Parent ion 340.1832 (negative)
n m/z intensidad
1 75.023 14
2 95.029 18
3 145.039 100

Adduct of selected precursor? [M-H]-. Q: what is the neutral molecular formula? C20H24FN3O. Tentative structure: CCN(CC)CCN1C(=O)c2ccccc2NC1c1cccc(F)c1. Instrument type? Orbitrap ID-X. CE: NCE 60.
